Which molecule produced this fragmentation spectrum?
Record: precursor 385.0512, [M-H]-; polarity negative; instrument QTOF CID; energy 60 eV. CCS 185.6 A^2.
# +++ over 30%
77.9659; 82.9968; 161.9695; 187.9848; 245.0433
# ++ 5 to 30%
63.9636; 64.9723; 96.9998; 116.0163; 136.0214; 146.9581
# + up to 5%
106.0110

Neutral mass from [M-H]-: 385.0512 + 1.0073 = 386.0585 Da.
Mass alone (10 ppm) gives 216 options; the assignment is C13H17F3N2O4S2, error +0.8 ppm, RDBE 5.
Taking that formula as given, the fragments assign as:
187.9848 C6H6NO2S2-, loss of C7H10F3NO2
146.9581 C4H3O2S2-, loss of C9H13F3N2O2
136.0214 C4H4F2NO2-, loss of C9H12FNO2S2
77.9659 NO2S-, loss of C13H16F3NO2S
63.9636 O2S-, loss of C13H16F3N2O2S
Putative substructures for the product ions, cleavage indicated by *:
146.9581 *S(=O)(=O)c1cccs1
77.9659 *NS(*)(=O)=O
Best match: C1CN(C(=O)COCC(F)(F)F)CCC1NS(=O)(=O)c1cccs1 [C13H17F3N2O4S2]
